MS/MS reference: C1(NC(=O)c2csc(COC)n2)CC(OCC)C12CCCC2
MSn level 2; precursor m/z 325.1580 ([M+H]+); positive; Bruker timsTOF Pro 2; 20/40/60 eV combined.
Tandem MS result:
strong (>30%): 79.054 107.086 156.012 173.038 325.159
medium (5-30%): 77.038 81.070 91.054 105.070 125.096 141.012 153.128 158.008 185.038 279.117
weak (<5%): 98.006 126.001 174.036 247.091 261.106
